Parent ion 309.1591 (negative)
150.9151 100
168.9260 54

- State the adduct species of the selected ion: [M+Cl]-
- Formula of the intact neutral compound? C13H26N2O4
- Determine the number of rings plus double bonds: 2
- Instrument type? Orbitrap ID-X
- Which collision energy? NCE 60%
